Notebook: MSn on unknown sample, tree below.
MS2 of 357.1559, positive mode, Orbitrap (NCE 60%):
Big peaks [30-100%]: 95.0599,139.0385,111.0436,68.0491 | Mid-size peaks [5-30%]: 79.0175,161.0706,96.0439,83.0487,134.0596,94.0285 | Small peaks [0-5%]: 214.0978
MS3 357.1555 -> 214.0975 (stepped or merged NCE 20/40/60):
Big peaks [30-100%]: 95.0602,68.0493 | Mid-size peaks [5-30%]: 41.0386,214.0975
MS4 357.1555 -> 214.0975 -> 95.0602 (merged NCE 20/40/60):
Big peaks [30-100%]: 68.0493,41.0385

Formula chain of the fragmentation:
C18H21N4O4+ -(C6H9NO3)-> C12H12N3O+
{"adduct": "[M+NH4]+", "formula": "C18H17N3O4", "smiles": "COC(=O)c1ccc(Cn2nc(C3CC3)n(-c3ccccc3)c2=O)o1"}
